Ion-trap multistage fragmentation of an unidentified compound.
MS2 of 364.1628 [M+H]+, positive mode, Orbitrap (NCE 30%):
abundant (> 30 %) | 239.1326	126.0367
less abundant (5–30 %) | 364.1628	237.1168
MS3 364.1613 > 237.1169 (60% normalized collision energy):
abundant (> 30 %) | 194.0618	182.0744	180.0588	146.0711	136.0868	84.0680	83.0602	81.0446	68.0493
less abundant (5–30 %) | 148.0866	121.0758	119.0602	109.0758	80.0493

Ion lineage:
C17H26N5S2+ -(C6H9NS)-> C11H17N4S+
Elemental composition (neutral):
C17H25N5S2
Top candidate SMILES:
CSc1nc(C)c(C)c(N2CCN(Cc3sc(C)nc3C)CC2)n1
Structure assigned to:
4-{4-[(2,4-dimethyl-1,3-thiazol-5-yl)methyl]piperazin-1-yl}-5,6-dimethyl-2-(methylsulfanyl)pyrimidine
